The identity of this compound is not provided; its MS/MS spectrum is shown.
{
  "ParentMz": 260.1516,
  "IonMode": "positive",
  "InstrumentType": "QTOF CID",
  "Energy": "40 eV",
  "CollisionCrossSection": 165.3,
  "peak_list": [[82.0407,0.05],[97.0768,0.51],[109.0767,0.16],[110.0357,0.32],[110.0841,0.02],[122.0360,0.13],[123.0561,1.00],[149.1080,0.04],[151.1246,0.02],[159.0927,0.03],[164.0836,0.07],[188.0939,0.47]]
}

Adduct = [M+H]+
Neutral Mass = 259.1433
Precursor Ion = C13H18N5O+
Fragments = 188.0939 C9H10N5+, 123.0561 C6H7N2O+, 110.0357 C4H4N3O+, 109.0767 C6H9N2+, 97.0768 C5H9N2+
Formula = C13H17N5O
Rdbe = 8
Groups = amide, pyrazole
Smiles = Cc1cc(C(=O)Nc2ccnn2CC2CC2)n(C)n1
